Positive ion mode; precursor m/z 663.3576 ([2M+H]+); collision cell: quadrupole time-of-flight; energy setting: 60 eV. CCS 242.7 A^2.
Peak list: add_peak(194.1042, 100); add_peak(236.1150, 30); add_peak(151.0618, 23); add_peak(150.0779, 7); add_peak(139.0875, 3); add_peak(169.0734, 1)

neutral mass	331.1757
formula	C15H21N7O2
smiles	Cc1n[nH]c(C)c1C1COCCN1C(=O)c1nc2n(n1)CCCN2
